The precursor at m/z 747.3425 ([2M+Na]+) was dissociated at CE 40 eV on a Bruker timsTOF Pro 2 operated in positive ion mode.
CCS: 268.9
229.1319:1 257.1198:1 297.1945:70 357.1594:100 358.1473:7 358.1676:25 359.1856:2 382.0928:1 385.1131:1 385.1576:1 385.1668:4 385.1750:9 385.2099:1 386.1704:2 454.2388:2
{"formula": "C18H26N4O2S", "fragments": "385.1668 C18H26N4NaO2S+", "smiles": "CC(C)c1nnsc1C(=O)NC1CCN(C(=O)C23CCCC2C3)CC1"}
